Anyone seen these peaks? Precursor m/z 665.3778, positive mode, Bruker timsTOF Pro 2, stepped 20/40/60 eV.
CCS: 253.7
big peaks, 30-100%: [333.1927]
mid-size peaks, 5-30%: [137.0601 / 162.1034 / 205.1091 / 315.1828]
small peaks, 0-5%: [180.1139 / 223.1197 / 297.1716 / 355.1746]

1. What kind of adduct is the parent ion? [2M+H]+
2. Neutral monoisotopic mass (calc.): 332.1848
3. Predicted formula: C17H24N4O3
4. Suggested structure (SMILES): CCc1oc(C(=O)NCC2CC(c3nncn3C)CC2O)cc1C
